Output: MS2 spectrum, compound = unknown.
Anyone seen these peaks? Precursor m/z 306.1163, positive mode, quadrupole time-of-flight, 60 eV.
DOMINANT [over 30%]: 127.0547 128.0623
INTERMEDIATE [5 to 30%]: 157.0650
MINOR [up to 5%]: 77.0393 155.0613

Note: [M+H]+ assumed; M = 306.1163 - 1.0073 = 305.1090 Da.
Mass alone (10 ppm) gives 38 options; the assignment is C16H19NO3S, error +1.5 ppm, RDBE 8.
Fragments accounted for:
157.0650 C11H9O+, loss of C5H11NO2S
128.0623 C10H8+, loss of C6H12NO3S
127.0547 C10H7+, loss of C6H13NO3S
Bond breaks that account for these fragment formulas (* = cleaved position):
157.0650 *C(=O)c1ccc2c(c1)CCC=C2
128.0623 *c1ccc2c(c1)CCC=C2
127.0547 *c1ccc2c(c1)CCC=C2
On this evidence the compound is 1-(7,8-dihydronaphthalene-2-carbonyl)-3-methanesulfonylpyrrolidine (C16H19NO3S), SMILES CS(=O)(=O)C1CCN(C(=O)c2ccc3c(c2)CCC=C3)C1.
